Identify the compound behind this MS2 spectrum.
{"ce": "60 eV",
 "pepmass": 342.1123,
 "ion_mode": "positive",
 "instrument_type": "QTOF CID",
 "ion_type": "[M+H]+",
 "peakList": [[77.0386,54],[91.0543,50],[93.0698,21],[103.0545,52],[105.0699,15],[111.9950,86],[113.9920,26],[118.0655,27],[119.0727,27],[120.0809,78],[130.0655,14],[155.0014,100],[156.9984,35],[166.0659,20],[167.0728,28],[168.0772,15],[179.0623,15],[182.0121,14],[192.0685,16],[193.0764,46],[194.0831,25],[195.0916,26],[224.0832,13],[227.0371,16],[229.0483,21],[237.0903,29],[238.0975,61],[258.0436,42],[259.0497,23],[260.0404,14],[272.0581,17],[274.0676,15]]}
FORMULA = C17H16ClN5O
SMILES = NC(=O)c1cnc(NCc2cccc(Cn3ccnc3)c2)c(Cl)c1
NAME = 5-chloro-6-[({3-[(1H-imidazol-1-yl)methyl]phenyl}methyl)amino]pyridine-3-carboxamide
